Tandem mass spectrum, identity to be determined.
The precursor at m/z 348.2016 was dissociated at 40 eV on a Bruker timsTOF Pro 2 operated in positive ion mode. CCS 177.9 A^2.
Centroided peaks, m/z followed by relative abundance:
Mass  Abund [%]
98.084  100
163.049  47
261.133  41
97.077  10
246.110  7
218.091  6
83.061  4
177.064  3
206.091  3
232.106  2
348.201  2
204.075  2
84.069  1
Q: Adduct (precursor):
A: [M+H]+
Q: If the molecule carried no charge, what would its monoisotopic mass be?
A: 347.1933
Q: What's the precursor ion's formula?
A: C15H25F3N5O+
Q: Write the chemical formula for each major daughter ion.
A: 261.133 C11H16F3N4+; 218.091 C9H11F3N3+; 163.049 C6H6F3N2+; 98.084 C5H10N2+; 97.077 C5H9N2+
Q: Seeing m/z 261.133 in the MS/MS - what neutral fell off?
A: C4H9NO
Q: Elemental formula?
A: C15H24F3N5O
Q: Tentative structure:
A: C(CC)NC(=O)CN1CCN(Cc2ccn(CC(F)(F)F)n2)CC1
